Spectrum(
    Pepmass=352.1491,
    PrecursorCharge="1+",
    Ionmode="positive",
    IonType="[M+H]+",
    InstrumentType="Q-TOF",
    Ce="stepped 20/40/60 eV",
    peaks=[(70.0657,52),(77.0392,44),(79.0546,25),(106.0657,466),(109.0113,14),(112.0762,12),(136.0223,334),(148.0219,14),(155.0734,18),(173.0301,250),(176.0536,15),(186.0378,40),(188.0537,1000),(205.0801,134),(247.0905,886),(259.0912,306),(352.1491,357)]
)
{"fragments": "259.0912 C14H15N2OS+, 247.0905 C13H15N2OS+, 188.0537 C11H10NS+, 136.0223 C7H6NS+, 106.0657 C7H8N+", "formula": "C20H21N3OS", "rdbe": "12", "groups": "amide, aniline nitrogen, benzene ring, pyrrolidine, thiazole", "smiles": "O=C(CCNc1ccccc1)N1CCCC1c1nc2ccccc2s1", "name": "1-[2-(1,3-benzothiazol-2-yl)pyrrolidin-1-yl]-3-(phenylamino)propan-1-one"}
